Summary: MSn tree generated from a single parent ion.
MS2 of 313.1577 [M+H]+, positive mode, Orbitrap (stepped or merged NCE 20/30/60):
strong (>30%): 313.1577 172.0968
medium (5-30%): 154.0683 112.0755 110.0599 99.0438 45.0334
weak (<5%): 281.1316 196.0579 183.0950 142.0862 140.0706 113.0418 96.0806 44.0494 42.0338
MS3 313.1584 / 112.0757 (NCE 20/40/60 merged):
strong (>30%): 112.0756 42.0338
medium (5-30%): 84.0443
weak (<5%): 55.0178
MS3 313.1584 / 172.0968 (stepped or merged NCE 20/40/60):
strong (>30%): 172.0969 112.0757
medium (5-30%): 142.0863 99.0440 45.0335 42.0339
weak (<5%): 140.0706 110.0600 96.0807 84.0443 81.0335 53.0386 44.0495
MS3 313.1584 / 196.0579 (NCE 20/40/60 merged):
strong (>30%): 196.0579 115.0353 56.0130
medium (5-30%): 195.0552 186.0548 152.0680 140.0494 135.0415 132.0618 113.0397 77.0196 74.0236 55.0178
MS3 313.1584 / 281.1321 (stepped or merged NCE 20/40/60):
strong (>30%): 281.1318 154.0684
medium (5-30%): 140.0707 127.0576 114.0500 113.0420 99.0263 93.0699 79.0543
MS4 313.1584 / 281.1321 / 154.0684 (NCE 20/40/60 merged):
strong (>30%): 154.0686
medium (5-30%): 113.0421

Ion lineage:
C15H25N2O3S+, minus C9H15NO2S gives C6H10NO+
C15H25N2O3S+, minus C7H11NS gives C8H14NO3+
C15H25N2O3S+, minus CH4O gives C14H21N2O2S+, minus C6H9NO2 gives C8H12NS+
Question: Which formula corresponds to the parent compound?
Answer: C15H24N2O3S
Question: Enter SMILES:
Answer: c1(C(C)(C)C)csc(CN2CCC(OC)(C(=O)O)CC2)n1
